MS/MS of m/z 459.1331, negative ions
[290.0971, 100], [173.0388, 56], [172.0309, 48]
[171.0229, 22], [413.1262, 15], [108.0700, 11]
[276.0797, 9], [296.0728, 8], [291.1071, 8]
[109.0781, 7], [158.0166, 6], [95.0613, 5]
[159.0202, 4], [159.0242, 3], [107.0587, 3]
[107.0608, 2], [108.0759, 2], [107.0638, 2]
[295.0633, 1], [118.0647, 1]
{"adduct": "[M+HCOO]-", "candidate_formulas": "C23H18F4N2O (-1.5 ppm), C20H22N4O4S (-3.1 ppm), C12H26F3N2O8P (-7.2 ppm), C12H26ClF3N4O4S (+8.1 ppm); 194 CHNOPSFCl formulas within 10 ppm", "formula": "C20H22N4O4S", "fragments": "413.1262 C20H21N4O4S-, 290.0971 C14H16N3O2S-, 173.0388 C6H9N2O2S-, 172.0309 C6H8N2O2S-, 171.0229 C6H7N2O2S-", "neutral_losses": "CH2O2 (formic acid from the adduct) to 413.1262", "smiles": "Cc1nn(CC(=O)NCc2ccco2)c(C)c1S(=O)(=O)N1CCc2ccccc21", "name": "2-[4-(2,3-dihydro-1H-indole-1-sulfonyl)-3,5-dimethyl-1H-pyrazol-1-yl]-N-[(furan-2-yl)methyl]acetamide", "instrument": "Bruker timsTOF Pro 2", "collision_energy": "40 eV", "ccs": "201.4"}
